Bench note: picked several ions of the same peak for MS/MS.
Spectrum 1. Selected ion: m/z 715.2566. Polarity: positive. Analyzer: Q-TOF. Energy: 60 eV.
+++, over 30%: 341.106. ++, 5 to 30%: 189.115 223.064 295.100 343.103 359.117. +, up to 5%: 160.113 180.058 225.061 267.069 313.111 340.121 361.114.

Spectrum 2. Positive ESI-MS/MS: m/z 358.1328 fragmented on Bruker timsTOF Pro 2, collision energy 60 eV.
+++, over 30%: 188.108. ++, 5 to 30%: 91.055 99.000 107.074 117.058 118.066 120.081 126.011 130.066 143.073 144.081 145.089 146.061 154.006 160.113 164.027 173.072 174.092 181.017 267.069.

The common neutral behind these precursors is 357.1247 from 715.2566 as [2M+H]+; 357.1255 from 358.1328 as [M+H]+.
- Write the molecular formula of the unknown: C19H20ClN3O2
- Assign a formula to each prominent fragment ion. from the [M+H]+ precursor, 188.108 C12H14NO+, 174.092 C11H12NO+, 160.113 C11H14N+, 130.066 C9H8N+, 118.066 C8H8N+
- Proper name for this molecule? 2-chloro-5-{[1-(2-methylphenyl)-2-oxopiperidin-3-yl]amino}benzamide
- Canonical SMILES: Cc1ccccc1N1CCCC(Nc2ccc(Cl)c(C(N)=O)c2)C1=O
